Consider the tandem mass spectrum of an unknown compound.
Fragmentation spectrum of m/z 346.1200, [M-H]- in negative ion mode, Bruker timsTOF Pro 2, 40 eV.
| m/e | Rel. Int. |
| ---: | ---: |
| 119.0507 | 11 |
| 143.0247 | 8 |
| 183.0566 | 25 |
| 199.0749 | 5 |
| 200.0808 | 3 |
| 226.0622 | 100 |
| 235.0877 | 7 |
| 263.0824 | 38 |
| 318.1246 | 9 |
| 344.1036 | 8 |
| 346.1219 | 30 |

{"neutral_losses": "CO (carbon monoxide) to 318.1246", "formula": "C20H17N3O3", "smiles": "Cc1cc(=O)[nH]c(-c2cccc(NC(=O)c3ccc4c(c3)COC4)c2)n1"}
